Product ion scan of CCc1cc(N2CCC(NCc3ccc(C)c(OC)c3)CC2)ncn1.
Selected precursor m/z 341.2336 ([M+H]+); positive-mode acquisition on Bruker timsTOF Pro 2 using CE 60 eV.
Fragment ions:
108.0681  0.13
109.0761  0.22
121.0641  0.16
135.0828  0.19
136.0874  1.00
150.1030  0.30
205.1457  0.21
CCS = 189.7
